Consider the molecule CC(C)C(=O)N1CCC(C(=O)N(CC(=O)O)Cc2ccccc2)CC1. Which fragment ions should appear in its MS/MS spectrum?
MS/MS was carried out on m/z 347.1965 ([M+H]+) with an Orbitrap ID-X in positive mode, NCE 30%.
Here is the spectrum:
84.0809 36
91.0543 247
112.0758 999
166.0865 90
182.1180 29
185.0924 34
277.1551 39
